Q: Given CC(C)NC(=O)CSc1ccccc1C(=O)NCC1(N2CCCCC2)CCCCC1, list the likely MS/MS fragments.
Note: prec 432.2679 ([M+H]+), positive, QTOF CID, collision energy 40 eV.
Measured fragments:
M/Z	Rel. Int. %	assignment
72.081	29	C4H10N+
86.096	96	C5H12N+
95.086	14	C7H11+
151.022	14	C8H7OS+
152.017	28	C7H6NOS+
166.033	22	C8H8NOS+
194.028	39	C9H8NO2S+
194.064	100	C10H12NOS+
208.080	77	C11H14NOS+
236.075	84	C12H14NO2S+
246.095	21	C14H16NOS+
347.179	15	C19H27N2O2S+
Collision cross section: 204.9
